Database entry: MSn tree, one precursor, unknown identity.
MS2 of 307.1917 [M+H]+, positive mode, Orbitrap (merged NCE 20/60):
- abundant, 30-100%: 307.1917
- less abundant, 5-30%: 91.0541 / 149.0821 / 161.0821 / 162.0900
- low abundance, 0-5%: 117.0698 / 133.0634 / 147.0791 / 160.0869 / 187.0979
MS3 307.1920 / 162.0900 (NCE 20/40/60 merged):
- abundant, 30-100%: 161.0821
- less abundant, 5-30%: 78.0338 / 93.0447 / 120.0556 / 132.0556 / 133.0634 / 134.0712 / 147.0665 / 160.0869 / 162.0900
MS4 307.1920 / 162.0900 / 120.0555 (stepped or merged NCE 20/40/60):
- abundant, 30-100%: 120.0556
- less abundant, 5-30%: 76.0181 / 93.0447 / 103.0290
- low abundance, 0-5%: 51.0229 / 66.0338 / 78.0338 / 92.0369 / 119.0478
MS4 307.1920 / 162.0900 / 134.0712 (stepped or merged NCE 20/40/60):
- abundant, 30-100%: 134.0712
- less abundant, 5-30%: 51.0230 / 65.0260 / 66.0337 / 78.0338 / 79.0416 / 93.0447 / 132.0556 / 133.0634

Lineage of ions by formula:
C19H23N4+, minus C11H13 gives C8H10N4+, minus C2H4N gives C6H6N3+
C19H23N4+, minus C11H13 gives C8H10N4+, minus CH2N gives C7H8N3+
1. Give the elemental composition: C19H22N4
2. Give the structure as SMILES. c1cnc2c(c1)nc(N1CCC(Cc3ccccc3)CC1)n2C
3. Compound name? 4-benzyl-1-{3-methyl-3H-imidazo[4,5-b]pyridin-2-yl}piperidine
